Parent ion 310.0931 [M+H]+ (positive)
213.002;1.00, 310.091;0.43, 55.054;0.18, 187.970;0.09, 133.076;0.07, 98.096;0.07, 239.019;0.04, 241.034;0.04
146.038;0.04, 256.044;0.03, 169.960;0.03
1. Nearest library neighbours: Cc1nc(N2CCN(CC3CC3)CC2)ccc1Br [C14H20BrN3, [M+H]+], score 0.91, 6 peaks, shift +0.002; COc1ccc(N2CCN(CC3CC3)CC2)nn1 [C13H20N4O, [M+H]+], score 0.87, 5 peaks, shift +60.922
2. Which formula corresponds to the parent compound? C15H19NO2S2
3. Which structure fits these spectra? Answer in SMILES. Cc1cc(C)c(C)c(S(=O)(=O)NCc2cccs2)c1C
4. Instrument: Orbitrap ID-X
5. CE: NCE 20/30/60 merged
